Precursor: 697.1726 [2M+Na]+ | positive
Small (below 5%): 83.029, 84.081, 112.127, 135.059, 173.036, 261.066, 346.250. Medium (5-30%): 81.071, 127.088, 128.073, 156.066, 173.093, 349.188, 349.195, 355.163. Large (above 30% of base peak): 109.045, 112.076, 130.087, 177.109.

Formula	C15H19N3O2S2
Smiles	Cc1csc(CNS(=O)(=O)c2ccc3c(c2)N(C)CCC3)n1
Instrument	Bruker timsTOF Pro 2
Collision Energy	60 eV
Ccs	263.5
